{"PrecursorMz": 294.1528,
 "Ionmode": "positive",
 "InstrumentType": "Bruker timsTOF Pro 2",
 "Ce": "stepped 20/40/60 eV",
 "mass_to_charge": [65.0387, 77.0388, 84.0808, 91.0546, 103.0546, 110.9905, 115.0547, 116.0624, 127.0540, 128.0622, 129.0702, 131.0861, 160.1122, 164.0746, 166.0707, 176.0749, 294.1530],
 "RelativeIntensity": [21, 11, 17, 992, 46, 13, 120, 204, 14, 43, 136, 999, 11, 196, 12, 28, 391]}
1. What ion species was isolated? [M+H]+
2. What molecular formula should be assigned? C16H23NO2S
3. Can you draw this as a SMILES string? CC1(CS(C)(=O)=O)CN(CC2CC2c2ccccc2)C1
